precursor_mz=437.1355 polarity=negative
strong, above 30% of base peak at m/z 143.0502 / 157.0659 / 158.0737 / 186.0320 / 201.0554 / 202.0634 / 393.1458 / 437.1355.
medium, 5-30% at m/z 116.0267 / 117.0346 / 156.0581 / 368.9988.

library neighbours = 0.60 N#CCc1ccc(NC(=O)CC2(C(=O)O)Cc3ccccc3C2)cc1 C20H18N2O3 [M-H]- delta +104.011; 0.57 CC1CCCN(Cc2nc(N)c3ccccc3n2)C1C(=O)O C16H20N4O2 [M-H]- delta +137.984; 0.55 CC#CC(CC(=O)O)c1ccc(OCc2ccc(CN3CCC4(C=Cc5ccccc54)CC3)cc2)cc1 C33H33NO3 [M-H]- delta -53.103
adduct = [M-H]-
formula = C26H21F3O3
fragments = 393.1458 C25H20F3O-; 202.0634 C12H10O3-; 201.0554 C12H9O3-; 186.0320 C11H6O3-; 158.0737 C11H10O-; 157.0659 C11H9O-; 156.0581 C11H8O-; 143.0502 C10H7O-
class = Benzenoids > Benzene and substituted derivatives > Biphenyls and derivatives
groups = carboxylic acid, benzene ring, trifluoromethyl, alkyne
smiles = CC#CC(CC(=O)O)c1ccc(OCc2cccc(-c3ccc(C(F)(F)F)cc3)c2)cc1
instrument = Orbitrap ID-X, MSn scans merged into one pseudo-MS2
collision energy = NCE 15/20/40/60 merged
